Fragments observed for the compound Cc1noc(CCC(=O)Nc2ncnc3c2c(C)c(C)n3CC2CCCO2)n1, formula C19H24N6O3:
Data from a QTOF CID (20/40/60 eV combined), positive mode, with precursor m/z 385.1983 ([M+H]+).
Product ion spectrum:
Product m/z	97.0654	139.0509	146.0720	162.0906	163.0985	164.0933	175.0989	230.1296	247.1564	248.1545	301.1666	329.1621	385.2000
norm. int.	3	7	8	3	26	3	3	3	57	7	8	2	100
ion	-	C6H7N2O2+	C8H8N3+	-	C8H11N4+	-	C9H11N4+	C13H16N3O+	C13H19N4O+	-	C16H21N4O2+	-	C19H25N6O3+
Collision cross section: 192.1
